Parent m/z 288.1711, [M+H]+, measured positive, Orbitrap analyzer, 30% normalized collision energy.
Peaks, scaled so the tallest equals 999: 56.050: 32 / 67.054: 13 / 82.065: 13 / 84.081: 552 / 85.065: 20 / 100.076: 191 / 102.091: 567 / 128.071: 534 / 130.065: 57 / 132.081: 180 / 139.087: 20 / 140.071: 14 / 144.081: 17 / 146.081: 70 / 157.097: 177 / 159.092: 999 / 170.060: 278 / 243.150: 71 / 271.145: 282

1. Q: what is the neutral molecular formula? C16H21N3O2
2. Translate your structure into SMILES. NC(Cc1c[nH]c2ccccc12)C(=O)N1CCCC(O)C1
3. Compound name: (2R)-2-amino-1-(3-hydroxypiperidin-1-yl)-3-(1H-indol-3-yl)propan-1-one
